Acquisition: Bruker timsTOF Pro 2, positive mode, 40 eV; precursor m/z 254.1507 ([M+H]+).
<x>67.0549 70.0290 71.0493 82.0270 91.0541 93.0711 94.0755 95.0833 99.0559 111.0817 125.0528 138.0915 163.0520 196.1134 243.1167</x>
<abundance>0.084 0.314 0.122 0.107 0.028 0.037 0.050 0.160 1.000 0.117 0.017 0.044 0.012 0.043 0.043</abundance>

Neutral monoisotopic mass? 253.1426. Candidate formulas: C9H20FN3O4 (-1.4 ppm), C12H19N3O3 (+3.1 ppm), C11H24ClNO3 (-4.1 ppm), C7H20ClN7O (+6.5 ppm); 8 CHNOPSFCl formulas within 10 ppm. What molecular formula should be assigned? C12H19N3O3. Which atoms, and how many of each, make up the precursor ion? C12H20N3O3+. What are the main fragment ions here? 111.0817 C7H11O+, 99.0559 C4H7N2O+, 82.0270 C4H4NO+, 71.0493 C4H7O+, 70.0290 C3H4NO+. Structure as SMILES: O=C(NCCC1CCCCO1)NCc1ccon1. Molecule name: 1-[2-(oxan-2-yl)ethyl]-3-[(1,2-oxazol-3-yl)methyl]urea.
